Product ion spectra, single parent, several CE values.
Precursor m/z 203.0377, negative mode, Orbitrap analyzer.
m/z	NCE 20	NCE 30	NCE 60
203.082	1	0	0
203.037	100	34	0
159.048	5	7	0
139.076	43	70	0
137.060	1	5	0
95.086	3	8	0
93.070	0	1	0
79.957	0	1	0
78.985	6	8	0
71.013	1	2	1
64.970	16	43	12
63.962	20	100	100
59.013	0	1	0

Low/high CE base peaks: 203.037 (C8H11O4S-) / 63.962 (O2S-).
Q: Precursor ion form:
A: [M-H]-
Q: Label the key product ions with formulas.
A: 139.076 C8H11O2-; 64.970 HO2S-; 63.962 O2S-
Q: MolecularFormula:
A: C8H12O4S
Q: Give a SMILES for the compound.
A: O=C(O)C1CC12CCS(=O)(=O)CC2
